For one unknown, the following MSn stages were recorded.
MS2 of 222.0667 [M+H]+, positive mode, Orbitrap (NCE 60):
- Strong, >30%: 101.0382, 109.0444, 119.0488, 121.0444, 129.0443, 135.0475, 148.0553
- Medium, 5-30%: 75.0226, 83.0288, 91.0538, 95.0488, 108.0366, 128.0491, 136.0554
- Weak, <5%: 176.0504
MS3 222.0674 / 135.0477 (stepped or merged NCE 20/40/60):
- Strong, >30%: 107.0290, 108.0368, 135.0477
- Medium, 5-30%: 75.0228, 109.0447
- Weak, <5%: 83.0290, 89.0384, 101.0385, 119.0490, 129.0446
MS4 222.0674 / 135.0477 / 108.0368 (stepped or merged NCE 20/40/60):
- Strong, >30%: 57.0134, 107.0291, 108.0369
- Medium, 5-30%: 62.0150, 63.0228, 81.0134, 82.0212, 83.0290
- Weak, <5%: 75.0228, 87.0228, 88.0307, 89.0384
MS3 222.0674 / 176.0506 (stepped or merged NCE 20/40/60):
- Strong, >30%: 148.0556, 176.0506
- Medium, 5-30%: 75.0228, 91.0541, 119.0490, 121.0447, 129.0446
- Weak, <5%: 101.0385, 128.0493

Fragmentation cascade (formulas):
C10H9FN3O2+, minus H2N2O gives C10H7FNO+
FORMULA: C10H8FN3O2
SMILES: Fc1ccc(-n2cc(C(=O)O)nn2)c(C)c1
